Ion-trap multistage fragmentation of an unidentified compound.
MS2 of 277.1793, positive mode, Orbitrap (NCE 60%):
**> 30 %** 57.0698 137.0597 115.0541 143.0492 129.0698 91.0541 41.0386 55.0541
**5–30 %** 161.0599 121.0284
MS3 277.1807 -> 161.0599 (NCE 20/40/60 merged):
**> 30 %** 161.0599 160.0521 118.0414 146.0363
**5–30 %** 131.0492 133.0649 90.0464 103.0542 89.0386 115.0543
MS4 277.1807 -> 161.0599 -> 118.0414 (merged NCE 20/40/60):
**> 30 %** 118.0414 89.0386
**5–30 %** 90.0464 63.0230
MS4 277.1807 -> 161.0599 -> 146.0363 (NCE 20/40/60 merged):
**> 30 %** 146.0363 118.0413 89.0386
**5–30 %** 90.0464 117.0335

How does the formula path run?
C17H25O3+ -(C7H16O)-> C10H9O2+ -(C2H3O)-> C8H6O+
C17H25O3+ -(C7H16O)-> C10H9O2+ -(CH3)-> C9H6O2+
Q: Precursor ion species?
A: [M+H]+
Q: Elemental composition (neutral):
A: C17H24O3
Q: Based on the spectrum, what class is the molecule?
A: Hydroxycinnamic acids and derivatives
Q: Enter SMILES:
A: CCCCCCCC(=O)C=Cc1ccc(O)c(OC)c1
